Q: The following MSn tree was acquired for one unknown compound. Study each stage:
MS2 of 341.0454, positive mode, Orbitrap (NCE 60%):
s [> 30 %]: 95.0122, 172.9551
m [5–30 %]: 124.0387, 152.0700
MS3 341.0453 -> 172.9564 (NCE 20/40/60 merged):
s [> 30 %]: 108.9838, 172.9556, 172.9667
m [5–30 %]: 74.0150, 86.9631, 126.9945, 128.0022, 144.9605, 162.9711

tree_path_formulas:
C15H15Cl2N2O3+ -(C8H12N2O2)-> C7H3Cl2O+
Q: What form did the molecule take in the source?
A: [M+H]+
Q: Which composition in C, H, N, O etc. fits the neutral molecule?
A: C15H14Cl2N2O3
Q: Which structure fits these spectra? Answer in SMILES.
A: c1(Cl)ccc(Cl)c(C(=O)NCCCNC(=O)c2ccco2)c1
